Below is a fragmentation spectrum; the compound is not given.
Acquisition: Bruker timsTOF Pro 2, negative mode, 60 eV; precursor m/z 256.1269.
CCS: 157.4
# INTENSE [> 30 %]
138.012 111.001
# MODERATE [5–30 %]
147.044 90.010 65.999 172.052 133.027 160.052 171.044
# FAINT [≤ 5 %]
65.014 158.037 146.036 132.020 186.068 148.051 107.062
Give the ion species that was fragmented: [M-H]-. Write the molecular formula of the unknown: C12H17F2N3O. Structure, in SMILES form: O=C(c1c[nH]nc1C(F)F)N1CCCCCCC1.
